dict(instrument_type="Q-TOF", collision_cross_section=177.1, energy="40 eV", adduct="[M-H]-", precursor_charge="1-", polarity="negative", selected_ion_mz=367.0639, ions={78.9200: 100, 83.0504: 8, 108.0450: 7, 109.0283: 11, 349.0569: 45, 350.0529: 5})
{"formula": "C16H21BrN2O3", "precursor_ion": "C16H20BrN2O3-", "fragments": "349.0569 C16H18BrN2O2-; 109.0283 C6H5O2-; 108.0450 C6H6NO-; 83.0504 C5H7O-; 78.9200 Br-", "diagnostic_ions": "78.9200 = bromide", "smiles": "CC(C)(CC(=O)NC1CCN(c2ccccc2Br)C1)C(=O)O"}
